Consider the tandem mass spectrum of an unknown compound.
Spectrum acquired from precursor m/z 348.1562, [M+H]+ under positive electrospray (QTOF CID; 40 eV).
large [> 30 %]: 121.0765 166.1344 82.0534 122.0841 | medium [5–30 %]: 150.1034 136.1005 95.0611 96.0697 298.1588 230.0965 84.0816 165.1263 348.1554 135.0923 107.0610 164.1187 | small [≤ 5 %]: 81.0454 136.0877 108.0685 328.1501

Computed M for [M+H]+: 348.1562 - 1.0073 = 347.1489
60 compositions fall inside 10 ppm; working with C15H23F2N3O2S (+2.9 ppm; RDBE 5).
Fragment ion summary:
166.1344 C9H16N3+, loss of C6H8F2O2S
122.0841 C7H10N2+, loss of C8H14F2NO2S
121.0765 C7H9N2+, loss of C8H15F2NO2S
96.0697 C5H8N2+, loss of C10H16F2NO2S
82.0534 C4H6N2+, loss of C11H18F2NO2S
Substructure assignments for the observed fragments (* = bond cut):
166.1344 *N(C)CC1CCc2nccn2C1
122.0841 *C1CCc2nccn2C1
121.0765 *C1CCc2nccn2C1
Best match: CN(CC1CCc2nccn2C1)S(=O)(=O)CC1C(C)(C)C1(F)F [C15H23F2N3O2S]
